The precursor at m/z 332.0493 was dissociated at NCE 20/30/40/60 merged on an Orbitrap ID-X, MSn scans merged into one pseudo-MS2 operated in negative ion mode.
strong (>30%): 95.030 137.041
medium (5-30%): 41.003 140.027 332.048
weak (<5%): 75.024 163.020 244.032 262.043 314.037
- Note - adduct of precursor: [M-H]-
- Theoretical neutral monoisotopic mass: 333.0568
- Determine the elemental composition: C17H13ClFNO3
- PRECURSOR_FORMULA: C17H12ClFNO3-
- Number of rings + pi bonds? 11
- Compound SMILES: Cc1ccc(Cl)cc1NC(=O)C(=O)C=C(O)c1ccc(F)cc1
- Compound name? SEC inhibitor KL-2
